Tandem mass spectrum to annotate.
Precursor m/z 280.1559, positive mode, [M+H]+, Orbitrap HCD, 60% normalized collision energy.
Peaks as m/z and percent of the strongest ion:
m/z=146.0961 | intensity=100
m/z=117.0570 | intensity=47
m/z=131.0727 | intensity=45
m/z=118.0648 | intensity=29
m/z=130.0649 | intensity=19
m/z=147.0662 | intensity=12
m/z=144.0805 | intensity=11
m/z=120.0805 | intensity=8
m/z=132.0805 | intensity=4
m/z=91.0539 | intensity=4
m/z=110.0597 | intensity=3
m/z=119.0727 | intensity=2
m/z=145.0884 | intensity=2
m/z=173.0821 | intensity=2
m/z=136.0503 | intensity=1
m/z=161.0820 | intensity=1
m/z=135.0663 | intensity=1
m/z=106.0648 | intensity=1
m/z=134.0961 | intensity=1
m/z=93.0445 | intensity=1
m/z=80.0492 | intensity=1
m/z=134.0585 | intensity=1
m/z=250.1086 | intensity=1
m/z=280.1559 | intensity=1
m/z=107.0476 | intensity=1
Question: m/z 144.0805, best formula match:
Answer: C10H10N+
Question: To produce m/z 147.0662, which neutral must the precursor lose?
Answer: C9H11N
Question: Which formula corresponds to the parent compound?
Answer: C16H17N5
Question: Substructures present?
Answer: aniline nitrogen, pyridine, piperidine, pyrimidine
Question: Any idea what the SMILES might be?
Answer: c1ccc(C2CCN(c3ncnc4[nH]ccc34)CC2)nc1
